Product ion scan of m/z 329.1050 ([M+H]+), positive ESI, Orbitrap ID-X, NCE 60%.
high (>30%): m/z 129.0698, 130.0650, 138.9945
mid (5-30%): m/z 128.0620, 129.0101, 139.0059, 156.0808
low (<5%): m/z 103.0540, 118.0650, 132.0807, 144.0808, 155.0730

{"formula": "C18H17ClN2O2", "smiles": "O=C(NC(CO)Cc1c[nH]c2ccccc12)c1ccc(Cl)cc1"}
